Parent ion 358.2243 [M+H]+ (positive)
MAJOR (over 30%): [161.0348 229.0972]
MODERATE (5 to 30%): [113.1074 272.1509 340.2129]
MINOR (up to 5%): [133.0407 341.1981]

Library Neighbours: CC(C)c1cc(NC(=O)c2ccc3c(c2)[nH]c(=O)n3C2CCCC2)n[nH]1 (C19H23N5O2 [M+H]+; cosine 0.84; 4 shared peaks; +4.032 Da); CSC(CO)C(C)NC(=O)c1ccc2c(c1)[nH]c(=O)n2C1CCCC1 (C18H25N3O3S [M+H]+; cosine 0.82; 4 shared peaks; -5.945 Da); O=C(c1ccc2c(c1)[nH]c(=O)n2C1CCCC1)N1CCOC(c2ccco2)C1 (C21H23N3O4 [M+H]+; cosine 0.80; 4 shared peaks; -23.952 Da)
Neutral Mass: 357.2165
Candidate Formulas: C19H27N5O2 (+1.5 ppm), C14H27F4N5O (+5.2 ppm), C19H32FNO2S (+9.1 ppm); 30 CHNOPSFCl formulas within 10 ppm
Formula: C19H27N5O2
Fragments: 341.1981 C19H25N4O2+; 340.2129 C19H26N5O+; 272.1509 C14H18N5O+; 229.0972 C13H13N2O2+; 161.0348 C8H5N2O2+; 133.0407 C7H5N2O+; 113.1074 C6H13N2+
Rdbe: 9
Name: 5-[2-(aminomethyl)-4-methylpiperazine-1-carbonyl]-1-cyclopentyl-2,3-dihydro-1H-1,3-benzodiazol-2-one
Smiles: C(N)C1CN(C)CCN1C(=O)c1ccc2c(c1)[nH]c(=O)n2C1CCCC1
Instrument: Bruker timsTOF Pro 2
Collision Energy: 40 eV
Ccs: 197.4
